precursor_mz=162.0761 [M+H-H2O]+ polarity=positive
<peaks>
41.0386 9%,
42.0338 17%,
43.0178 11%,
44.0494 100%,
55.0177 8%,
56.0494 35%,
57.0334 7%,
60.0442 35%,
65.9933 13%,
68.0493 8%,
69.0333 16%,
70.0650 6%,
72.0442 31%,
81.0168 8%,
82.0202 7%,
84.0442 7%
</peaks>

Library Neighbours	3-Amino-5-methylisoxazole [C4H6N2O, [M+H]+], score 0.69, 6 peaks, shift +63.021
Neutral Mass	179.0794
Formula	C6H13NO5
Fragments	72.0442 C3H6NO+; 60.0442 C2H6NO+; 56.0494 C3H6N+; 44.0494 C2H6N+; 42.0338 C2H4N+
Rdbe	1
Class	Organooxygen compounds / Carbohydrates and carbohydrate conjugates
Np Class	Carbohydrates > Aminosugars and aminoglycosides > Aminosugars
Smiles	NC1C(O)OC(CO)C(O)C1O
Name	2-Amino-2-Deoxy-D-Glucopyranose
Reported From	Escherichia coli
Instrument	Orbitrap ID-X
Collision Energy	NCE 60%
